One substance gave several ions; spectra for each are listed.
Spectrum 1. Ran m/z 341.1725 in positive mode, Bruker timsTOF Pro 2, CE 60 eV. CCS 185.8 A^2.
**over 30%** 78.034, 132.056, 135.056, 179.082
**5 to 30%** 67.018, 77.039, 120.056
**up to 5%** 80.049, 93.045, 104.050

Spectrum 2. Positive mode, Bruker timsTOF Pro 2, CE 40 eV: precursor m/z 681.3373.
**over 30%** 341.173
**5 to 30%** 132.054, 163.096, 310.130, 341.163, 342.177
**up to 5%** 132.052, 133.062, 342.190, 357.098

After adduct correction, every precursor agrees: 340.1652 from 341.1725 as [M+H]+, 340.1650 from 681.3373 as [2M+H]+.
Formula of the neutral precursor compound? C17H20N6O2. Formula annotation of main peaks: from the [M+H]+ precursor, 179.082 C9H11N2O2+; 135.056 C7H7N2O+; 132.056 C7H6N3+; 120.056 C6H6N3+; 78.034 C5H4N+. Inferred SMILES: CC1Cc2c(C(=O)N(C)Cc3nnc4ccccn34)n[nH]c2C(C)O1.
